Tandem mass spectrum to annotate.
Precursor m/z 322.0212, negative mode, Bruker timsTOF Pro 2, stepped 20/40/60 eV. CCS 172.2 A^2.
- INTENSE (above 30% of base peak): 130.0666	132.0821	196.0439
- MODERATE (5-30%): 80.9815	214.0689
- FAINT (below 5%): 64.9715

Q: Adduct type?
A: [M-H]-
Q: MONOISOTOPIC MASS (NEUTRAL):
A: 323.0286
Q: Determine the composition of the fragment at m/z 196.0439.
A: C9H10NO2S-
Q: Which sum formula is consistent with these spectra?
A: C14H13NO4S2
Q: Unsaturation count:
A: 9
Q: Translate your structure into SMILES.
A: CC1CN(S(=O)(=O)c2cc(C(=O)O)cs2)c2ccccc21
